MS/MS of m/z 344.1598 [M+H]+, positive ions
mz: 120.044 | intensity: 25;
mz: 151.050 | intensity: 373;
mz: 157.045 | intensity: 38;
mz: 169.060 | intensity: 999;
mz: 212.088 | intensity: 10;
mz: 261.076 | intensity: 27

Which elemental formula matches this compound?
C18H21N3O4
Main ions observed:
151.050 C7H7N2O2+
Suggested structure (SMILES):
CCCCOC(=O)c1ccc(NC(=O)c2cc3n(n2)CCCO3)cc1
Instrument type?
Orbitrap ID-X
Energy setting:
30% (normalized)
